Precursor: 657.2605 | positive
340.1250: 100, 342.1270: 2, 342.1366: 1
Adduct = [2M+Na]+
Formula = C14H18F3N3O2
Rdbe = 6
Instrument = Bruker timsTOF Pro 2
Collision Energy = 20/40/60 eV combined
Ccs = 231.7
